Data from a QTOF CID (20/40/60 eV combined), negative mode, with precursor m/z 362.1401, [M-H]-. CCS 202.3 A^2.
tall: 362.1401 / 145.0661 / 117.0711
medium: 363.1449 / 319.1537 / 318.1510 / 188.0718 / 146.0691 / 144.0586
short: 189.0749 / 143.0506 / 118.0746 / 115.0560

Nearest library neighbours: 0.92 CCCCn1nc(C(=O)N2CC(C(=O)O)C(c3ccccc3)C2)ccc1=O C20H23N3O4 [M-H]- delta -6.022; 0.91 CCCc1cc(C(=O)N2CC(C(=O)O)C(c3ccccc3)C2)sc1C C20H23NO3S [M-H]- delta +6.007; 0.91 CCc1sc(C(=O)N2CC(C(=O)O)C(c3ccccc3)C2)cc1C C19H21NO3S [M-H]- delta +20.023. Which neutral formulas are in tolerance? C22H21NO4 (+0.9 ppm), C16H23F2NO6 (-5.4 ppm), C12H23Cl2N9 (+5.6 ppm); 79 CHNOPSFCl formulas within 10 ppm. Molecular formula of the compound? C22H21NO4. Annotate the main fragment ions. 318.1510 C21H20NO2-; 188.0718 C11H10NO2-; 145.0661 C10H9O-; 144.0586 C10H8O-; 117.0711 C9H9-; 115.0560 C9H7-. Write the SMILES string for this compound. Cc1cc2cc(C(=O)N3CC(C(=O)O)C(c4ccccc4)C3)oc2cc1C.
